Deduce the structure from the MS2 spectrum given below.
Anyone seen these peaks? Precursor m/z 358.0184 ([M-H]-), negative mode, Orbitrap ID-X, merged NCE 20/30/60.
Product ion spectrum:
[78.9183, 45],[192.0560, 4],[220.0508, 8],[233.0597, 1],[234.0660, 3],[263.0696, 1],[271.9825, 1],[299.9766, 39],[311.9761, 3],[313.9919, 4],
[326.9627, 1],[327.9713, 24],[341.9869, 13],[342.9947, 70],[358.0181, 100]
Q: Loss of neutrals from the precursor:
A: CH3 (a methyl radical) to 342.9947
Q: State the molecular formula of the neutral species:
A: C16H14BrN3O2
Q: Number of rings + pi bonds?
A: 11
Q: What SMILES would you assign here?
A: COc1cc2ncnc(Nc3cccc(Br)c3)c2cc1OC
